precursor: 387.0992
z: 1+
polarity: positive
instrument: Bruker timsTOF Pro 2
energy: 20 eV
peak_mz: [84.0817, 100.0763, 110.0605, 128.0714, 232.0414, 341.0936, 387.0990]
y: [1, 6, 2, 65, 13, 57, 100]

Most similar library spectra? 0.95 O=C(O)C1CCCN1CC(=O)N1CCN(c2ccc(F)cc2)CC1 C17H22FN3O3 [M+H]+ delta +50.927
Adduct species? [M+H]+
Exact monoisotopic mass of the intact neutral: 386.0912
Which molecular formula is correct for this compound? C16H20Cl2N4O3
In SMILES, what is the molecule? O=C(O)C1CCCN1CC(=O)N1CCN(c2ncc(Cl)cc2Cl)CC1
